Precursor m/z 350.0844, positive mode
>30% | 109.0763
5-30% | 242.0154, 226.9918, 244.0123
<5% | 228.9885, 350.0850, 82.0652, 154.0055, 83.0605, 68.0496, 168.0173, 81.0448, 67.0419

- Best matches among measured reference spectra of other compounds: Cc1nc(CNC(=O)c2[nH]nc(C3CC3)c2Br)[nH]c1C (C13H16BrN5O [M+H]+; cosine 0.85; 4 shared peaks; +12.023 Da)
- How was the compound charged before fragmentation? [M+H]+
- Monoisotopic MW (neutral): 349.0764
- Candidate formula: C15H16ClN5OS
- Contained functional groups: methoxy, thioether, benzene ring, pyrazole, aryl chloride
- Suggested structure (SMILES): COc1ccc(Cl)cc1-c1nnc(SCCc2ccnn2C)[nH]1
- Name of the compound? 3-(5-chloro-2-methoxyphenyl)-5-{[2-(1-methyl-1H-pyrazol-5-yl)ethyl]sulfanyl}-4H-1,2,4-triazole
- Which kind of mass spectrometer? Bruker timsTOF Pro 2
- Which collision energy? stepped 20/40/60 eV
- CCS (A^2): 176.8
